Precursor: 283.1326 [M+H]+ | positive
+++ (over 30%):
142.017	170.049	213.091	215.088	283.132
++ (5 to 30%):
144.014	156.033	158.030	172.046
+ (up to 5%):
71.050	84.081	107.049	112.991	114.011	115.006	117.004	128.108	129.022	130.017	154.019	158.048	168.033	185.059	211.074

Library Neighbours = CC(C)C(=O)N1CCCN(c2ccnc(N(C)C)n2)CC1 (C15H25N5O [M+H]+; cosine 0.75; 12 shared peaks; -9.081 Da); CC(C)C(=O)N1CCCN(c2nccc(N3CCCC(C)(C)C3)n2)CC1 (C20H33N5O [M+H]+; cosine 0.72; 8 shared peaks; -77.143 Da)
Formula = C13H19ClN4O
Fragments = 213.091 C9H14ClN4+; 170.049 C7H9ClN3+; 156.033 C6H7ClN3+; 142.017 C5H5ClN3+; 115.006 C4H4ClN2+
Groups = amide, pyrimidine, aryl chloride
Smiles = CCCC(=O)N1CCCN(c2ncc(Cl)cn2)CC1
Instrument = Bruker timsTOF Pro 2
Collision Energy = 20/40/60 eV combined
Ccs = 158.6
